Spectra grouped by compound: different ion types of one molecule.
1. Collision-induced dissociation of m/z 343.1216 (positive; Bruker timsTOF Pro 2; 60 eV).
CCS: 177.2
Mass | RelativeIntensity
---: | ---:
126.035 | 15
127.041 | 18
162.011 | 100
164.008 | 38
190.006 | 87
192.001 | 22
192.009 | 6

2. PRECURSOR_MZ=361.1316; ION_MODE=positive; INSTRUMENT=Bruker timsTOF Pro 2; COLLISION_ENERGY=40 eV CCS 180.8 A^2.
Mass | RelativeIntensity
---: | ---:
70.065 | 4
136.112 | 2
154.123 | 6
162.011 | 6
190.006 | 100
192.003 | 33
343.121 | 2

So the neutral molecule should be 360.1249 from 343.1216 as [M+H-H2O]+, 360.1243 from 361.1316 as [M+H]+.
Question: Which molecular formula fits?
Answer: C19H21ClN2O3
Question: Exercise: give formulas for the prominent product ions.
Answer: from the [M+H]+ precursor, 190.006 C10H5ClNO+; 162.011 C9H5ClN+; 154.123 C9H16NO+; 70.065 C4H8N+
Question: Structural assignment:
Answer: O=C(c1ccc(Cl)c2cccnc12)N1CCCC1C1COCCC1O
